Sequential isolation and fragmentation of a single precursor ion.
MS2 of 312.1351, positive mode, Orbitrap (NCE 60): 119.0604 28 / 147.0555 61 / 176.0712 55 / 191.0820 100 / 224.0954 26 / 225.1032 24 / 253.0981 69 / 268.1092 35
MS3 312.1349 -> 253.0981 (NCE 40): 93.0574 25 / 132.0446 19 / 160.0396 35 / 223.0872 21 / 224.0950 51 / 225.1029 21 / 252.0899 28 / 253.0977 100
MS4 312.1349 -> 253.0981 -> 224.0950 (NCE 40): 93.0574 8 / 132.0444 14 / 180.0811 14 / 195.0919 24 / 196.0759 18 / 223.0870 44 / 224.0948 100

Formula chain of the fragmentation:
C17H18N3O3+ -(C2H5NO)-> C15H13N2O2+ -(CHO)-> C14H12N2O+
1. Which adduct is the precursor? [M+H]+
2. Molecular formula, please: C17H17N3O3
3. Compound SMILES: COc1cc2c(cc1OC)C(c1ccc(N)cc1)=NNC(=O)C2
4. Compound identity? CFM-2
